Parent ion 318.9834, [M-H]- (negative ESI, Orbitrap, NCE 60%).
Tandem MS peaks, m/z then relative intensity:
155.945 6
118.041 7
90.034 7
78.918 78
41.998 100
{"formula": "C12H9BrN4O2", "diagnostic_ions": "78.918 = bromide; 41.998 = cyanate", "name": "5-bromo-N'-(3-pyridinylcarbonyl)nicotinohydrazide", "smiles": "O=C(NNC(=O)c1cncc(Br)c1)c1cccnc1"}
